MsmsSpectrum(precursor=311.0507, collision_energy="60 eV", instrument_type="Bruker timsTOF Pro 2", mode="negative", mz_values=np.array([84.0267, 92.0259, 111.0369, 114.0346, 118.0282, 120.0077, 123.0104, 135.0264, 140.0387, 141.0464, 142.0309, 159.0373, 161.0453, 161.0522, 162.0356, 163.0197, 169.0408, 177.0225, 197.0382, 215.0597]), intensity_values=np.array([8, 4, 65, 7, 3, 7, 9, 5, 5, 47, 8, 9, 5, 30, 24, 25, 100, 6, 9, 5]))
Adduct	[M-H]-
Formula	C13H13FN2O4S
Smiles	COc1ccc(S(=O)(=O)Nc2ccc(F)cn2)cc1OC
Name	N-(5-fluoropyridin-2-yl)-3,4-dimethoxybenzene-1-sulfonamide
